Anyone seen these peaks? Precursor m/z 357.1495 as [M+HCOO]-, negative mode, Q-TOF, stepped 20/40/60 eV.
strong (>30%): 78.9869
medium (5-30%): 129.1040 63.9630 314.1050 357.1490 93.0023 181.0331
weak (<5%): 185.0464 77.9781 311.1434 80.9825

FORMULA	C15H24N2O3S
SMILES	CC(C)(CC)NC(=O)NC(CS(C)(=O)=O)c1ccccc1
